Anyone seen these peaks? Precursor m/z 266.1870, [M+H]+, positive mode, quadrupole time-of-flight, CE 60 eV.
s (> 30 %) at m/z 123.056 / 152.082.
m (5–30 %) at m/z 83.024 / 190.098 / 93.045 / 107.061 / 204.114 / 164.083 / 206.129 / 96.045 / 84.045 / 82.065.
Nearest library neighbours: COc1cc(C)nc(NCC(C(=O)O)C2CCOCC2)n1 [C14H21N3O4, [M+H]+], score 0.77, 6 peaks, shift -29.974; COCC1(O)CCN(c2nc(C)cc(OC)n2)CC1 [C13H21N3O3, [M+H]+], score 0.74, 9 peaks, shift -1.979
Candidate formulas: C7H23N9S (0.0 ppm), C14H23N3O2 (+2.6 ppm), C12H28NO3P (-3.6 ppm), C9H24ClN7 (+5.9 ppm), C7H20FN9O (+8.4 ppm); 7 CHNOPSFCl formulas within 10 ppm
Give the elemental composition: C14H23N3O2
Unsaturation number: 5
Present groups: alcohol; methoxy; pyrrolidine; pyrimidine
Give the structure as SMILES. COc1cc(C)nc(N2CCC(CO)(C(C)C)C2)n1
